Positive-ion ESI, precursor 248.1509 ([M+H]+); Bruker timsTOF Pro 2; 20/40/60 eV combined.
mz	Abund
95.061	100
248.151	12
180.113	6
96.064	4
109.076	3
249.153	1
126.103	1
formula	C12H17N5O
precursor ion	C12H18N5O+
fragments	180.113 C9H14N3O+; 95.061 C5H7N2+
smiles	O=C(C(C)n1cccn1)N(C)Cc1nccn1C
name	N-methyl-N-[(1-methyl-1H-imidazol-2-yl)methyl]-2-(1H-pyrazol-1-yl)propanamide
